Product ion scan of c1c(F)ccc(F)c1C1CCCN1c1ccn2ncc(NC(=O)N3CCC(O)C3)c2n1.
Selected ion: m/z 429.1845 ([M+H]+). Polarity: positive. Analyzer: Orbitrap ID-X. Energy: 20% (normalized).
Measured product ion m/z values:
#质荷比	相对强度 [%]	归属
70.065	6	C4H8N+
88.075	48	C4H10NO+
114.055	7	C5H8NO2+
342.116	43	C17H14F2N5O+
429.185	100	C21H23F2N6O2+
